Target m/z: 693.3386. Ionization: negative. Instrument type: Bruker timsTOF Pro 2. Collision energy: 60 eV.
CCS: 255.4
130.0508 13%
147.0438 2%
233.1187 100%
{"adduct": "[2M-H]-", "neutral_mass": "347.1733", "formula": "C19H25NO5", "smiles": "O=C(O)C1COCCN1C(=O)CCc1cccc(OC2CCCC2)c1", "name": "4-{3-[3-(cyclopentyloxy)phenyl]propanoyl}morpholine-3-carboxylic acid"}
